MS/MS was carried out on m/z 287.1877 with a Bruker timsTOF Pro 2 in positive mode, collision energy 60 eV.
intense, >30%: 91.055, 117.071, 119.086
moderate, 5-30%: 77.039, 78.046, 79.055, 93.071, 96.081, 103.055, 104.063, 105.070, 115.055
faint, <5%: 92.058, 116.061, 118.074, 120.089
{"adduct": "[M+H]+", "formula": "C16H22N4O", "name": "1-[2-(4-methylphenyl)ethyl]-3-[(1H-1,2,3-triazol-1-yl)methyl]pyrrolidin-3-ol", "smiles": "Cc1ccc(CCN2CCC(O)(Cn3ccnn3)C2)cc1"}
